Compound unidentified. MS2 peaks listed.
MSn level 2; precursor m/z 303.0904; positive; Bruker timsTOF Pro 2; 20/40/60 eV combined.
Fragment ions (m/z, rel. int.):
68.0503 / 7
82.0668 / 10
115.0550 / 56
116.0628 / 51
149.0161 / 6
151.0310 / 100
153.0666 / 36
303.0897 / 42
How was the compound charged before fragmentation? [M+H]+
Formula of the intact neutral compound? C16H15ClN2O2
Best-matching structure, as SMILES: O=C(NC1CCc2cc(Cl)ccc21)c1cc(C2CC2)no1
